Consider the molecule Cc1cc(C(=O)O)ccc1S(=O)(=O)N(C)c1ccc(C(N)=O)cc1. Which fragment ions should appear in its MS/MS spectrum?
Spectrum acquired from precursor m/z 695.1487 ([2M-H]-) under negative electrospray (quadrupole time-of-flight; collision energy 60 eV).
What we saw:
strong (>30%): 303.0812 [C15H15N2O3S-] 239.1196
medium (5-30%): 148.0646 [C8H8N2O-] 155.0160 [C7H7O2S-]
weak (<5%): 137.0078 [C7H5OS-] 120.0461 [C7H6NO-] 147.0568 [C8H7N2O-] 154.0045
Collision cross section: 247.0
